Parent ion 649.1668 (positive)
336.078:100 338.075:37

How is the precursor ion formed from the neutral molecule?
[2M+Na]+
Formula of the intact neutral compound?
C15H17ClFNO3
double_bond_equivalents:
7
Which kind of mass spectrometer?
Bruker timsTOF Pro 2
Collision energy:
40 eV
Collision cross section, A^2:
242.5
